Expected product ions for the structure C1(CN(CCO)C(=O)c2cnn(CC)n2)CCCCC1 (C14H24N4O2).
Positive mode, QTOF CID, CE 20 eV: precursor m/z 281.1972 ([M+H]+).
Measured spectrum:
97.1020 : 4 "C7H13+" / 124.0510 : 14 "C5H6N3O+" / 140.1437 : 31 "C9H18N+" / 167.0933 : 22 "C7H11N4O+" / 168.0777 : 8 "C7H10N3O2+" / 185.1038 : 61 "C7H13N4O2+" / 263.1873 : 14 "C14H23N4O+" / 281.1977 : 100 "C14H25N4O2+"
